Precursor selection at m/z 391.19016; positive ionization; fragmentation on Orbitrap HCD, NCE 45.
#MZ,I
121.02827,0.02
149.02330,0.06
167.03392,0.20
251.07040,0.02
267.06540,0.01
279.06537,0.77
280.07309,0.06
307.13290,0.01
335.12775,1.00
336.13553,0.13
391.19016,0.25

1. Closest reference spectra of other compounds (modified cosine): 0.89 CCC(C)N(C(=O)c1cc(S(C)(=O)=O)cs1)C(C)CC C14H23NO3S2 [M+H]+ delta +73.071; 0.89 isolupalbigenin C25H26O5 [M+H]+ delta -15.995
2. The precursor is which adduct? [M+H]+
3. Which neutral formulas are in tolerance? C25H26O4 (-0.6 ppm), C11H29ClFN8O2P (+1.3 ppm), C26H27FS (+2.9 ppm), C13H29F3N6S2 (-4.7 ppm); 48 CHNOPSFCl formulas within 5 ppm
4. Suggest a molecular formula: C25H26O4
5. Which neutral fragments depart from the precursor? C4H8 (butene) to 335.12775
6. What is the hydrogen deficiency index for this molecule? 13
7. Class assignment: Flavonoids
8. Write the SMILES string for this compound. CC(C)=CCc1cc(-c2cc(=O)c3cc(CC=C(C)C)c(O)cc3o2)ccc1O
9. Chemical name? Licoflavone B
10. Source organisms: Glycyrrhiza inflata, Glycyrrhiza glabra
